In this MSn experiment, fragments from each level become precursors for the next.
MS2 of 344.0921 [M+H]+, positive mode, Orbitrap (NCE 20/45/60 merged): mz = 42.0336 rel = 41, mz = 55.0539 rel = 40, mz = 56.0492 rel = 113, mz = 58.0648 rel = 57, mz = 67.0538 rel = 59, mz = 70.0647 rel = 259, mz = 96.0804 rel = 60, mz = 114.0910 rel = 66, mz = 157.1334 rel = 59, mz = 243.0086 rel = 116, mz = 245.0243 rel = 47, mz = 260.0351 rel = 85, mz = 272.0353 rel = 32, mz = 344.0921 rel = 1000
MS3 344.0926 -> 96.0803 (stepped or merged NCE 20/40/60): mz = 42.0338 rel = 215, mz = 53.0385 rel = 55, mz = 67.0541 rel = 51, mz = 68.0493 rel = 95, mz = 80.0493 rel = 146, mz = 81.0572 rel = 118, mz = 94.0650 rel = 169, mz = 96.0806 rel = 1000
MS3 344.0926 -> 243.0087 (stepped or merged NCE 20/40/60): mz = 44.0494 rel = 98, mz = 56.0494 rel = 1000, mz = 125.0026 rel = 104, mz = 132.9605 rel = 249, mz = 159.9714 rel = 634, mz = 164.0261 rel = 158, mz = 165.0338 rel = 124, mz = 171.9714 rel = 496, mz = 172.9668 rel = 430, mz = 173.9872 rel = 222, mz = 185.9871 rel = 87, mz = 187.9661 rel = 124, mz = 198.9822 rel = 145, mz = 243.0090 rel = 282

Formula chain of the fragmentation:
C15H20Cl2N3O2+ -(C9H10Cl2N2O2)-> C6H10N+
C15H20Cl2N3O2+ -(C5H11NO)-> C10H9Cl2N2O+
formula: C15H19Cl2N3O2
smiles: O=C(Nc1ccc(Cl)c(Cl)c1)NC1CN(C2CCOCC2)C1
name: 1-(3,4-Dichlorophenyl)-3-[1-(oxan-4-yl)azetidin-3-yl]urea
